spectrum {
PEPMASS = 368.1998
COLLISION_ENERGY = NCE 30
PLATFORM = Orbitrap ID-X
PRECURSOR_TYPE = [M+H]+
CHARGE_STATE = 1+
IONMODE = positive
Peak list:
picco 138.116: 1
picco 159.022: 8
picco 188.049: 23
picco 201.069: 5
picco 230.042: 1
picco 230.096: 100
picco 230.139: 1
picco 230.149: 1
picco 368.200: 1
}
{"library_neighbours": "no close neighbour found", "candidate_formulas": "C16H31FNO5P (+0.4 ppm), C18H29N3O3S (-1.2 ppm), C18H27ClFN5 (-3.8 ppm), C15H30FN3O4S (-4.3 ppm), C18H26FN3O4 (+4.9 ppm); 22 CHNOPSFCl formulas within 5 ppm", "formula": "C18H29N3O3S", "smiles": "Cc1nn(C(C)C)c(C)c1S(=O)(=O)N1CC2(CCOCC2)C1C1CC1"}
